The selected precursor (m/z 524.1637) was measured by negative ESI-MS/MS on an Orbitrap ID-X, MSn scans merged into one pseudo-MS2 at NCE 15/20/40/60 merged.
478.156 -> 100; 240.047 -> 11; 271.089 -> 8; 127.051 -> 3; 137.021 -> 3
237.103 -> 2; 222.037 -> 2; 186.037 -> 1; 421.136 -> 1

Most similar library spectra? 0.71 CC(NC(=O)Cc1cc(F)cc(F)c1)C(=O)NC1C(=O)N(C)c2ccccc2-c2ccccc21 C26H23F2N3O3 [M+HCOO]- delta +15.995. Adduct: [M+HCOO]-. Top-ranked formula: C26H23F2N3O4. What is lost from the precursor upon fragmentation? CH2O2 (formic acid from the adduct) to 478.156. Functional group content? amide, lactam, alcohol, benzene ring, aryl fluoride. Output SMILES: CC(NC(=O)C(O)c1cc(F)cc(F)c1)C(=O)NC1C(=O)N(C)c2ccccc2-c2ccccc21.
